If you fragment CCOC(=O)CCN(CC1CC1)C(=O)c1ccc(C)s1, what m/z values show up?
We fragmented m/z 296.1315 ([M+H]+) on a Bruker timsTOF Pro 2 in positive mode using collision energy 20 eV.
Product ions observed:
big peaks (over 30%) | 125.007 [C6H5OS+], 196.043 [C9H10NO2S+]
mid-size peaks (5 to 30%) | 296.132 [C15H22NO3S+], 242.085 [C11H16NO3S+], 250.090 [C13H16NO2S+], 127.003
small peaks (up to 5%) | 208.080 [C11H14NOS+], 154.033 [C7H8NOS+], 198.040, 102.056, 144.066 [C6H10NO3+]
